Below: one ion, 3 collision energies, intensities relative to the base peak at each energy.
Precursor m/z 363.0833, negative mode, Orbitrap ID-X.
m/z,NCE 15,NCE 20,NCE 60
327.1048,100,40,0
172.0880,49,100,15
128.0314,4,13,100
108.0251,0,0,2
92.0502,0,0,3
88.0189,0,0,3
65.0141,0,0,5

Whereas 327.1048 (C17H13F2N4O-) is the most intense fragment under gentle conditions, 128.0314 (C6H4F2N-) prevails under harsh ones.
Q: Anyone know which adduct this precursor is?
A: [M+Cl]-
Q: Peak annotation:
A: 327.1048 C17H13F2N4O-, 172.0880 C10H10N3-, 128.0314 C6H4F2N-
Q: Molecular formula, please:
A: C17H14F2N4O
Q: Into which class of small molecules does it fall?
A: Azoles / Pyrazoles
Q: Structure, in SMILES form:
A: Cc1cc(NC(=O)Nc2ccc(F)c(F)c2)n(-c2ccccc2)n1
